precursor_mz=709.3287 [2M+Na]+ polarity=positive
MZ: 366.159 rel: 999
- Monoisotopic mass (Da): 343.1696
- Which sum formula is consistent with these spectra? C19H22FN3O2
- Which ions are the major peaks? 366.159 C19H22FN3NaO2+
- Instrument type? Bruker timsTOF Pro 2
- Which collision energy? stepped 20/40/60 eV
- CCS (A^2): 260.6
